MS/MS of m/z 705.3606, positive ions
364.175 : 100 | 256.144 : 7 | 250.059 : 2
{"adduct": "[2M+Na]+", "neutral_mass": "341.1852", "formula": "C18H23N5O2", "fragments": "364.175 C18H23N5NaO2+", "smiles": "Cc1cc(C(=O)Nc2ccccc2C(=O)N2CCCN(C)CC2)[nH]n1", "instrument": "Bruker timsTOF Pro 2", "collision_energy": "20/40/60 eV combined", "ccs": "264.8"}
